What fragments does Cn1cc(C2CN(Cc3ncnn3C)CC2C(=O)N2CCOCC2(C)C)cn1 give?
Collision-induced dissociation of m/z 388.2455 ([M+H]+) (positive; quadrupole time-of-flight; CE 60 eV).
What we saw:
mz,intensity,formula
95.0613,100,C5H7N2+
162.1032,93,C9H12N3+
133.0769,52,C8H9N2+
135.0922,30,C8H11N2+
128.1079,30,C7H14NO+
121.0768,29,C7H9N2+
136.0885,20,C7H10N3+
161.0717,19,C9H9N2O+
